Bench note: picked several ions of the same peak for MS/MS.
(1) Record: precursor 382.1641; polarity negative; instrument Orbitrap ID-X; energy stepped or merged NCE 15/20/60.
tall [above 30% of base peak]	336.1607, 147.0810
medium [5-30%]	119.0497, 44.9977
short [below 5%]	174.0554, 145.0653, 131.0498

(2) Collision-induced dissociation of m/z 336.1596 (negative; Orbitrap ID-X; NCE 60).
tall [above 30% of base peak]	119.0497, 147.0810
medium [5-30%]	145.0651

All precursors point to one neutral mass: 337.1659 from 382.1641 as [M+HCOO]-; 337.1669 from 336.1596 as [M-H]-.
Formula	C21H23NO3
Fragments	from the [M+HCOO]- precursor, 336.1607 C21H22NO3-; 147.0810 C10H11O-; 119.0497 C8H7O-
Smiles	N(C(=O)C1CCCc2c(O)cccc21)C1(c2cccc(OC)c2)CC1
